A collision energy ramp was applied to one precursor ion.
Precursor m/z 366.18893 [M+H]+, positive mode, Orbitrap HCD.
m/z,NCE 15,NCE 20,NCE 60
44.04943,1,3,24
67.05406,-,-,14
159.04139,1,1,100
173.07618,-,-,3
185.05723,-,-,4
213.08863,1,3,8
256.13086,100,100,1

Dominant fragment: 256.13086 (C14H17F3N+) at low energy, 159.04139 (C8H6F3+) at high energy.
1. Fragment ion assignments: 256.13086 C14H17F3N+; 159.04139 C8H6F3+; 67.05406 C5H7+; 44.04943 C2H6N+
2. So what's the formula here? C18H22F3N5
3. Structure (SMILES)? CC(NC1CCCC1c1cccc(C(F)(F)F)c1)c1nnnn1C1CC1
4. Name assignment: N-[1-(1-cyclopropyl-1H-1,2,3,4-tetrazol-5-yl)ethyl]-2-[3-(trifluoromethyl)phenyl]cyclopentan-1-amine
